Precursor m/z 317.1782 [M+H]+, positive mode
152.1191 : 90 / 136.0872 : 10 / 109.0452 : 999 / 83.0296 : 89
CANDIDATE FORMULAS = C16H26ClFN2O (-2.7 ppm), C17H21FN4O (+3.1 ppm), C13H26F2O6 (+3.7 ppm), C12H27F2N2O3P (-5.7 ppm); 24 CHNOPSFCl formulas within 10 ppm
FORMULA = C17H21FN4O
FRAGMENTS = 109.0452 C7H6F+
SMILES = CN(C)C(=O)C1c2cnn(C)c2CCN1Cc1cccc(F)c1
INSTRUMENT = Bruker timsTOF Pro 2
COLLISION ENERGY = 60 eV
CCS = 173.3
